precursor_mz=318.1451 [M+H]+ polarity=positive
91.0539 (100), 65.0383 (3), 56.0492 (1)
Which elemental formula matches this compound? C16H19N3O4
Structurally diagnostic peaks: 91.0539 = benzyl/tropylium
Top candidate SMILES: O=C(O)CN1C(=O)NC2(CCN(Cc3ccccc3)CC2)C1=O
Which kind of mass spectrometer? Orbitrap ID-X
Which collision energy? NCE 60%
